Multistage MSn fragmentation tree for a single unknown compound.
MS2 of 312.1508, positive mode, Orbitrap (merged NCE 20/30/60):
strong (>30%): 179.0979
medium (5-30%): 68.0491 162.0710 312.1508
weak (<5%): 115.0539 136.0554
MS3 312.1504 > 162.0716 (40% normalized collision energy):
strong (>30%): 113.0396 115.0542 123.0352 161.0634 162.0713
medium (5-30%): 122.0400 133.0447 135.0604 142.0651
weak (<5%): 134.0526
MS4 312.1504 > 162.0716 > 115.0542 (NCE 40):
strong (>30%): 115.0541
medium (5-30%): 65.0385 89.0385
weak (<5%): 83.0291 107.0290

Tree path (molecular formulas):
C18H19FN3O+ -(C8H10N2O)-> C10H9FN+ -(CH2FN)-> C9H7+
Question: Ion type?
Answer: [M+H]+
Question: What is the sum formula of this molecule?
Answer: C18H18FN3O
Question: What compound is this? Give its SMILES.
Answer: Cc1cccc(NC(=O)N(C2=NCCC2)c2cccc(F)c2)c1
